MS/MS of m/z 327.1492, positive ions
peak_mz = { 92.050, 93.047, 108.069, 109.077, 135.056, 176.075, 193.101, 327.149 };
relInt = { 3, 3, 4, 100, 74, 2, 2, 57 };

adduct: [M+H]+
formula: C14H22N4O3S
fragments: 135.056 C7H7N2O+, 109.077 C6H9N2+, 108.069 C6H8N2+, 92.050 C6H6N+
smiles: Cc1cnccc1NC(=O)NCC1CCN(S(C)(=O)=O)CC1
name: 1-[(1-methanesulfonylpiperidin-4-yl)methyl]-3-(3-methylpyridin-4-yl)urea
instrument: Bruker timsTOF Pro 2
collision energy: 20/40/60 eV combined
ccs: 172.9
